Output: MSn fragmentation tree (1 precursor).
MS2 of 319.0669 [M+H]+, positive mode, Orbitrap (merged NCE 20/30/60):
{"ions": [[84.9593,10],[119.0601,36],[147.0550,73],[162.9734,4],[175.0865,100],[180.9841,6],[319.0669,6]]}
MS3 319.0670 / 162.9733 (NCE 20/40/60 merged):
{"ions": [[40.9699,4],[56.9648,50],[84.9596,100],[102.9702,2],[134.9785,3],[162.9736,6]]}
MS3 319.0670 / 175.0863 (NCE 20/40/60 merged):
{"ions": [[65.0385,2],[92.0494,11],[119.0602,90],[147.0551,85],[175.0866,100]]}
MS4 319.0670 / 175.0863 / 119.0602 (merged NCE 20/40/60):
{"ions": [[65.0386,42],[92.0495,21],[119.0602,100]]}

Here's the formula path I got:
C16H16ClN2OS+, minus C6H5ClS gives C10H11N2O+, minus C3H4O gives C7H7N2+
Provide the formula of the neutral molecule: C16H15ClN2OS
Best-matching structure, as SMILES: O=c1[nH]c2ccccc2n1CCCSc1ccc(Cl)cc1
